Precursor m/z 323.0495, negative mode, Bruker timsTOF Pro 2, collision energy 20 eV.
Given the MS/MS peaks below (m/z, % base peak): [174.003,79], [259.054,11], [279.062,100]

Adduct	[M-H]-
Candidate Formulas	C11H13N6O2PS (+2.9 ppm), C14H13FN2O4S (-3.8 ppm), C10H14F5O4P (+5.5 ppm); 97 CHNOPSFCl formulas within 10 ppm
Formula	C14H13FN2O4S
Smiles	CC(NS(=O)(=O)c1ccc(F)c(C(=O)O)c1)c1ccccn1
